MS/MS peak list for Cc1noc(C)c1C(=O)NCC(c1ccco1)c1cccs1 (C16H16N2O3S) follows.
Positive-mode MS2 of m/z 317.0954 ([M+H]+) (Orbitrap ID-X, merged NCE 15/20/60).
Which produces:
#m/z (Th);RelativeIntensity;ion
43.0180;0.13;C2H3O+
65.0387;0.03;C5H5+
81.0334;0.02;C5H5O+
82.0289;0.31;C4H4NO+
93.0336;0.09;C6H5O+
109.0109;0.51;C6H5S+
110.9903;0.02;
115.0545;0.08;
116.0624;0.02;
124.0393;0.32;C6H6NO2+
134.0190;0.04;C8H6S+
141.0658;0.12;C6H9N2O2+
149.0421;0.03;C9H9S+
177.0370;1.00;C10H9OS+
233.0924;0.07;C12H13N2O3+
249.0696;0.13;C12H13N2O2S+
317.0946;0.08;C16H17N2O3S+
